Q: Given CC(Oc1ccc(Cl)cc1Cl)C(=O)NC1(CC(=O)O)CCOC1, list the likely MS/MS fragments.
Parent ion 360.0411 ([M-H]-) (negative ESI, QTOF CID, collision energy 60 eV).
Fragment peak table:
mz = { 160.957,124.980,159.972,123.995,89.003 };
relInt = { 100,31,29,8,4 };
ion = ["C6H3Cl2O-","C6H2ClO-","","","C6HO-"]
Ion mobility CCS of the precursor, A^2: 181.5
